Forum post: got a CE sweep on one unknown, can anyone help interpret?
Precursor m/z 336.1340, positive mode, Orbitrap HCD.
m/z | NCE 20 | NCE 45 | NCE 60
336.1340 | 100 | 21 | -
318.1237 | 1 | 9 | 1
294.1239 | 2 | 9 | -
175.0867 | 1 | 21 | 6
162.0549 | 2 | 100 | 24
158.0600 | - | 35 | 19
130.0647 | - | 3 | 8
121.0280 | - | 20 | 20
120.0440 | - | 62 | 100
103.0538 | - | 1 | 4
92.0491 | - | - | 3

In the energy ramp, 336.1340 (C19H18N3O3+) starts as the base peak and 120.0440 (C7H6NO+) ends as it.
- which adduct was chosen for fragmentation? [M+H]+
- Product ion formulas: 175.0867 C10H11N2O+; 162.0549 C9H8NO2+; 158.0600 C10H8NO+; 120.0440 C7H6NO+
- Top-ranked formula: C19H17N3O3
- Annotated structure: CC(=O)Nc1ccc(C(=O)NCc2cncc(-c3ccco3)c2)cc1
